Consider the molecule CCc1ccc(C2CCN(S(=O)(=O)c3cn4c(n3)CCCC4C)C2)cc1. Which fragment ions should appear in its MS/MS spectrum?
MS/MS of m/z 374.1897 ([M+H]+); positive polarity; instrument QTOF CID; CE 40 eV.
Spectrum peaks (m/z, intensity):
96.0814,0.30
117.0705,0.16
131.0863,0.24
151.0873,0.32
174.1286,0.14
199.0541,1.00
228.0810,0.16
374.1908,0.28
